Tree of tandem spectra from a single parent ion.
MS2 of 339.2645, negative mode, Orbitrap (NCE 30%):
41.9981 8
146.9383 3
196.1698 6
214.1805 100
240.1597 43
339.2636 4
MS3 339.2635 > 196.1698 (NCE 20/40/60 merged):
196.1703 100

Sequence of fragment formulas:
C19H35N2O3- -(C7H13NO2)-> C12H22NO-
ADDUCT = [M-H]-
FORMULA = C19H36N2O3
CLASS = Lipids and lipid-like molecules > Fatty Acyls > Fatty acids and conjugates
SMILES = C(CCCCCCCCCNC(=O)NC1CCCCC1)CC(=O)O
NAME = CUDA
